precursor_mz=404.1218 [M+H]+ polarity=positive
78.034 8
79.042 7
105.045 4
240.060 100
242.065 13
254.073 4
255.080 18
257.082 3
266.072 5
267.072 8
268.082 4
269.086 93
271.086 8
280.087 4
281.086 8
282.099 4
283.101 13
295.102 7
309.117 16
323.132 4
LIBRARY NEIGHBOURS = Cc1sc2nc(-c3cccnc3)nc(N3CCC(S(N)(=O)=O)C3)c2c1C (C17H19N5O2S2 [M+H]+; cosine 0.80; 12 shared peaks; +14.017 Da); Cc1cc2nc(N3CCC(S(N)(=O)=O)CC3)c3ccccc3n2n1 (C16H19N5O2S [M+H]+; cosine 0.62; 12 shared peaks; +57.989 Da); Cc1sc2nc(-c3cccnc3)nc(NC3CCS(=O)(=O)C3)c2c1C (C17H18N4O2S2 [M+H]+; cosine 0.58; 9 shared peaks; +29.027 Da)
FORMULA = C18H21N5O2S2
SMILES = Cc1sc2nc(-c3cccnc3)nc(N3CCC(S(N)(=O)=O)CC3)c2c1C
INSTRUMENT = Bruker timsTOF Pro 2
COLLISION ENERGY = 60 eV
CCS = 196.0
